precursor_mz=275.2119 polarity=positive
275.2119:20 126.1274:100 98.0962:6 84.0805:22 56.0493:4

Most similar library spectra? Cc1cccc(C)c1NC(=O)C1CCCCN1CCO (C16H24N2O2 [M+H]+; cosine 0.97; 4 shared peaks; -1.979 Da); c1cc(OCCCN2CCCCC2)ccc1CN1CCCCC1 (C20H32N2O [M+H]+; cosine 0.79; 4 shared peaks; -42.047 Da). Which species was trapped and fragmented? [M+H]+. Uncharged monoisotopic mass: 274.2045. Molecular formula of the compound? C17H26N2O. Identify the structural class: Carboxylic acids and derivatives / Amino acids, peptides, and analogues. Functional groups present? amide, tertiary amine, benzene ring, piperidine. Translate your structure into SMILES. CCCN1CCCCC1C(=O)Nc1c(C)cccc1C. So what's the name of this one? Ropivacaine. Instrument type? Orbitrap ID-X. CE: merged NCE 20/30/60.
